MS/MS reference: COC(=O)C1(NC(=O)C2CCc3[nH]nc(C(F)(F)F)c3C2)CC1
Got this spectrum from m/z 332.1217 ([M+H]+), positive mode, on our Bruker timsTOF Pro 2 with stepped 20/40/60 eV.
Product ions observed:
> 116.071: 34% = C5H10NO2+
> 169.058: 62%
> 189.064: 100% = C8H8F3N2+
> 272.102: 8% = C12H13F3N3O+
> 280.089: 21% = C13H12F2N3O2+
> 300.096: 22% = C13H13F3N3O2+
> 314.111: 12% = C14H15F3N3O2+
> 332.122: 10% = C14H17F3N3O3+
Ion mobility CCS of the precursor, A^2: 165.5
